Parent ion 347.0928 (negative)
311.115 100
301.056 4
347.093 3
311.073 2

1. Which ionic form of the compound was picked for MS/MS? [M+Cl]-
2. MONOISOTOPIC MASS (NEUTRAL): 312.1222
3. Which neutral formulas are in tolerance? C9H16N10OS (+1.5 ppm), C14H21N2O4P (-1.6 ppm), C8H18ClFN8O2 (+2.8 ppm), C16H16N4O3 (+3.7 ppm), C8H21ClN8OS (-4.3 ppm); 19 CHNOPSFCl formulas within 5 ppm
4. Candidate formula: C16H16N4O3
5. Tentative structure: CCc1ccc(NC(=O)Cn2cnc3onc(C)c3c2=O)cc1
6. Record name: N-(4-ETHYLPHENYL)-2-{3-METHYL-4-OXO-4H,5H-[1,2]OXAZOLO[5,4-D]PYRIMIDIN-5-YL}ACETAMIDE
7. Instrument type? Orbitrap ID-X
8. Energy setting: NCE 15%
